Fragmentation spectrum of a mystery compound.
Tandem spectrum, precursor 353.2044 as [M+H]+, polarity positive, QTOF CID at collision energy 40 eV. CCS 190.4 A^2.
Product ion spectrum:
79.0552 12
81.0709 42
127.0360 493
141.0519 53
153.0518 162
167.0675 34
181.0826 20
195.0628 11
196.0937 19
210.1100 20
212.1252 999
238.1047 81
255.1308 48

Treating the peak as [M+H]+ leaves a neutral of 353.2044 - 1.0073 = 352.1971 Da.
How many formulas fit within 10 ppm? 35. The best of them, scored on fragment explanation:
C19H26F2N2O2 +2.5 ppm, 93%
C12H23F3N8O +6.9 ppm, 86%
C14H24F4N6 -7.8 ppm, 79%
best_formula=C19H26F2N2O2 ppm_error=+2.5 rdbe=7
Consistent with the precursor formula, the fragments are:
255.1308 C13H17F2N2O+, loss of C6H10O
238.1047 C13H14F2NO+, loss of C6H13NO
212.1252 C12H16F2N+, loss of C7H11NO2
153.0518 C9H7F2+, loss of C10H20N2O2
141.0519 C8H7F2+, loss of C11H20N2O2
127.0360 C7H5F2+, loss of C12H22N2O2
81.0709 C6H9+, loss of C13H18F2N2O2
Each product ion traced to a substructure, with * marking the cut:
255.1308 *NC(=O)N1CCC(Cc2c(F)cccc2F)CC1
238.1047 *C(=O)N1CCC(Cc2c(F)cccc2F)CC1
212.1252 *N1CCC(Cc2c(F)cccc2F)CC1
141.0519 *C(*)Cc1c(F)cccc1F
Identity: 4-[(2,6-difluorophenyl)methyl]-N-[(1r,4r)-4-hydroxycyclohexyl]piperidine-1-carboxamide, C19H26F2N2O2, structure O=C(NC1CCC(O)CC1)N1CCC(Cc2c(F)cccc2F)CC1.
